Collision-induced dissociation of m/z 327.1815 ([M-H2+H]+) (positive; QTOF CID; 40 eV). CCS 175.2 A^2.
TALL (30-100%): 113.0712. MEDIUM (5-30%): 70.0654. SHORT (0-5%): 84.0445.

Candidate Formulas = C18H24N4O2 (-0.2 ppm), C18H32OS2 (+1.3 ppm), C16H29N2O3P (-5.2 ppm), C11H29FN6S2 (+6.0 ppm), C14H20N10 (+8.0 ppm); 29 CHNOPSFCl formulas within 10 ppm
Formula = C18H24N4O2
Fragments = 113.0712 C5H9N2O+, 70.0654 C4H8N+
Diagnostic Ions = 70.0654 = pyrrolinium (proline/pyrrolidine immonium)
Smiles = C1CN(C(=O)c2ccc3c(c2)CCC(=O)N3)CCN1C1CCNC1
